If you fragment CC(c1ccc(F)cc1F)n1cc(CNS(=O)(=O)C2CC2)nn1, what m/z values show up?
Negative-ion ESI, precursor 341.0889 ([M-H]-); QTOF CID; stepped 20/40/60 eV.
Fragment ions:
mz,intensity
105.002,150
120.012,999
294.079,536
CCS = 192.3
